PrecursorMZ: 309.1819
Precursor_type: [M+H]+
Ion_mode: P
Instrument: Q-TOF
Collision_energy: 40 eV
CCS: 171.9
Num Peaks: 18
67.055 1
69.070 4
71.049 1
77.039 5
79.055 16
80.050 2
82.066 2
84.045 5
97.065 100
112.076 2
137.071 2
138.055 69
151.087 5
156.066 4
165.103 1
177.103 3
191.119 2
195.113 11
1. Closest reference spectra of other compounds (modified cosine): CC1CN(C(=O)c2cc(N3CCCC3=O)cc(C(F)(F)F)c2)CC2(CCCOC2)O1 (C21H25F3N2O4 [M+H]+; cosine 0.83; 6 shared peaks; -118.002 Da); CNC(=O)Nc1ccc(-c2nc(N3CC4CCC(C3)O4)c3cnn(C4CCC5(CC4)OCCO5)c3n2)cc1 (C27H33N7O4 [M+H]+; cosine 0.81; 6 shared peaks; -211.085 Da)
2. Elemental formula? C16H24N2O4
3. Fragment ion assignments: 138.055 C7H8NO2+, 97.065 C6H9O+, 79.055 C6H7+
4. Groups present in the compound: amide; morpholine
5. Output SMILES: CCCc1cc(C(=O)N2CC(C)OC3(CCCOC3)C2)no1
6. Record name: 2-methyl-4-(5-propyl-1,2-oxazole-3-carbonyl)-1,8-dioxa-4-azaspiro[5.5]undecane
